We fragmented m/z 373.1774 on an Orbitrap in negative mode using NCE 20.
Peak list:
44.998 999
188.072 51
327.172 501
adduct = [M+HCOO]-
formula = C19H24N2O3
rdbe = 9
smiles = COC(=O)c1cn(CC(=O)NC2CCCCCC2)c2ccccc12
name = 1-Cycloheptylcarbamoylmethyl-1H-indole-3-carboxylic acid methyl ester
